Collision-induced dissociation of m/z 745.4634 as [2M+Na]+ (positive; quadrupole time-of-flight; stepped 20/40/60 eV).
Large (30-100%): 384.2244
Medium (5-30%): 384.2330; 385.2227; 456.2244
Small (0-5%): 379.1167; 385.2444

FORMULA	C20H31N3O3
